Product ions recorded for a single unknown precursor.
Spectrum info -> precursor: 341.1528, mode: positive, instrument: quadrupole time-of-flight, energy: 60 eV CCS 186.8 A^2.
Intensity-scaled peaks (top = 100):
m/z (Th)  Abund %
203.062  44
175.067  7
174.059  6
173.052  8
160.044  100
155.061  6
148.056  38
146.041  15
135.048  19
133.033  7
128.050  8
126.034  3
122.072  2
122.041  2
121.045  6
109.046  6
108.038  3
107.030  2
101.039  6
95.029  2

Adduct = [M+H]+
Formula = C17H17FN6O
Smiles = c1cc(C(=O)NCc2nncn2C2CC2)nn1-c1ccc(F)cc1C
Name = N-[(4-cyclopropyl-4H-1,2,4-triazol-3-yl)methyl]-1-(4-fluoro-2-methylphenyl)-1H-pyrazole-3-carboxamide
